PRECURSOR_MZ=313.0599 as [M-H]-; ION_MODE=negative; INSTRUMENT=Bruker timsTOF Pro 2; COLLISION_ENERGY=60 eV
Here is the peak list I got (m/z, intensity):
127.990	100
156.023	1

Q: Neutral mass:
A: 314.0669
Q: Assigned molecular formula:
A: C13H15ClN2O5
Q: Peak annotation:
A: 127.990 C5H3ClNO-
Q: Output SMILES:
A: CCOc1ncc(C(=O)N2CCOCC2C(=O)O)cc1Cl
